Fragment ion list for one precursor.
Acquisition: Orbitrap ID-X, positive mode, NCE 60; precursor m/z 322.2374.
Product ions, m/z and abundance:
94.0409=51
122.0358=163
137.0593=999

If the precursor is [M+H]+, then M = 322.2374 - 1.0073 = 321.2301 Da.
Within 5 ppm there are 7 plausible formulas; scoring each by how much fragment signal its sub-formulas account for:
C17H33F2NS -0.2 ppm, 0%
C19H31NO3 -0.8 ppm, 100%
C14H32ClN5O +1.8 ppm, 96%
C13H32N5O2P +2.4 ppm, 0%
C12H28FN7O2 +4.0 ppm, 18%
Of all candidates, C19H31NO3 explains the product ions best (-0.8 ppm, RDBE 5).
Here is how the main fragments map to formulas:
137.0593 C8H9O2+, loss of C11H23NO
122.0358 C7H6O2+, loss of C12H26NO
94.0409 C6H6O+, loss of C13H26NO2
Each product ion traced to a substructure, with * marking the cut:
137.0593 *Cc1ccc(O)c(OC)c1
122.0358 *c1ccc(O)c(OC)c1
94.0409 *c1ccc(O)c(*)c1
This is homodihydrocapsaicin (C19H31NO3): COc1cc(CNC(=O)CCCCCCCC(C)C)ccc1O
Compound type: Benzenoids > Phenols
Most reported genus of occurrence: Capsicum
